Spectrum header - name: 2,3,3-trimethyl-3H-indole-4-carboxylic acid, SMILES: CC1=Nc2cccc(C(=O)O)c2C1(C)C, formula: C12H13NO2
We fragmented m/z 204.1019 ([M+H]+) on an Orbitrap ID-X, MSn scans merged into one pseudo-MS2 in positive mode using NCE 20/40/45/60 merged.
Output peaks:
INTENSE (above 30% of base peak): 115.0542 [C9H7+] 128.0494 [C9H6N+] 143.0728 [C10H9N+] 144.0806 [C10H10N+] 174.0549 [C10H8NO2+] 188.0705 [C11H10NO2+] 204.1018 [C12H14NO2+]
MODERATE (5-30%): 51.0229 [C4H3+] 63.0228 [C5H3+] 65.0385 [C5H5+] 75.0229 [C6H3+] 77.0385 [C6H5+] 89.0385 91.0541 95.0491 [C6H7O+] 103.0541 [C8H7+] 130.0650 [C9H8N+] 142.0650 [C10H8N+] 145.0885 [C10H11N+] 189.0784 [C11H11NO2+]
